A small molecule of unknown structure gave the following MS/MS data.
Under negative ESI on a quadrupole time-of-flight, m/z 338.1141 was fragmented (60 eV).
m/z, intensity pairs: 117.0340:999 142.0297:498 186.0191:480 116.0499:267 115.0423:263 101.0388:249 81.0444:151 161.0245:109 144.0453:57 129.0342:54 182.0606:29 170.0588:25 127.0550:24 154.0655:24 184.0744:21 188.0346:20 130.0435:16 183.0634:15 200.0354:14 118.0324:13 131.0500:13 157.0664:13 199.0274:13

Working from [M-H]-: M = 338.1141 + 1.0073 = 339.1214 Da.
Of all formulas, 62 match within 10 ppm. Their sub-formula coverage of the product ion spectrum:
C13H18ClN7O2 +1.0 ppm, 100%
C12H18N7O3P +1.5 ppm, 100%
C18H17N3O4 -1.6 ppm, 100%
Rather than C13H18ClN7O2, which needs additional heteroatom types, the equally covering C18H17N3O4 is selected (-1.6 ppm, RDBE 12).
Formulas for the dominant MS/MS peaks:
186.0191 C10H4NO3-, loss of C8H12N2O
142.0297 C9H4NO-, loss of C9H12N2O3
117.0340 C8H5O-, loss of C10H11N3O3
116.0499 C8H6N-, loss of C10H10N2O4
101.0388 C8H5-, loss of C10H11N3O4
What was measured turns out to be c12ccccc1c(C(=O)NC1CCOC1c1ccnn1C)coc2=O, i.e. C18H17N3O4.
